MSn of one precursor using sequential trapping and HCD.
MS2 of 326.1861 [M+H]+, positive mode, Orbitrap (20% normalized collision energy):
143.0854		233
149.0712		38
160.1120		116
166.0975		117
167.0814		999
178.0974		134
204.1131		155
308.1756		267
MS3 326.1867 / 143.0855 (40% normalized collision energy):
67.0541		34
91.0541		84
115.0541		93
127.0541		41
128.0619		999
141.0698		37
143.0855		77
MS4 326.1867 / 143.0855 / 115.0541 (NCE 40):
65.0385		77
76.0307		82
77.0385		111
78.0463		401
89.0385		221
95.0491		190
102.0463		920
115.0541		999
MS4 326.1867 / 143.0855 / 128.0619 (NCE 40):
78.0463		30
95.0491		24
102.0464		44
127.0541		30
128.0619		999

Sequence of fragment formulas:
C19H24N3O2+, minus C8H13N3O2 gives C11H11+, minus C2H4 gives C9H7+
C19H24N3O2+, minus C8H13N3O2 gives C11H11+, minus CH3 gives C10H8+
Which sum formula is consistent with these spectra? C19H23N3O2. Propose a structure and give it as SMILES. O=C(NCC1(C(O)c2ccccc2)CC1)c1n[nH]c2c1CCCC2.
